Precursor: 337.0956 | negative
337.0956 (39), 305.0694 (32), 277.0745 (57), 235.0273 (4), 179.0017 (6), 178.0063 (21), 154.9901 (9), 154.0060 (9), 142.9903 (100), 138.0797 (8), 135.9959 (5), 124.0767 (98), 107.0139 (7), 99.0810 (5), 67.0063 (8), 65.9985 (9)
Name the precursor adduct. [M-H]-. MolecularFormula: C16H19ClN2O4. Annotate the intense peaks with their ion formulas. 305.0694 C15H14ClN2O3-; 277.0745 C14H14ClN2O2-; 179.0017 C8H4ClN2O-; 178.0063 C9H5ClNO-; 154.0060 C7H5ClNO-; 138.0797 C7H10N2O-; 124.0767 C7H10NO-; 65.9985 C3NO-. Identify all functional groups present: ester, amide, alcohol, methoxy, benzene ring, aryl chloride. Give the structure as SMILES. C1(C(=O)OC)=NN(C(=O)c2cccc(Cl)c2)C(O)(C(C)(C)C)C1. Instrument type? Orbitrap ID-X, MSn scans merged into one pseudo-MS2. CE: merged NCE 20/30/40/60.
